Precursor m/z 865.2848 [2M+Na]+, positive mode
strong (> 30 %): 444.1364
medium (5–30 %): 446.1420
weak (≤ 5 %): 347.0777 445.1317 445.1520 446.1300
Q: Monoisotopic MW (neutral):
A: 421.1460
Q: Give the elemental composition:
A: C23H23N3O3S
Q: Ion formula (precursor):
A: C46H46N6NaO6S2+
Q: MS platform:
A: Bruker timsTOF Pro 2
Q: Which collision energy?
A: 20 eV
Q: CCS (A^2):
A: 280.9
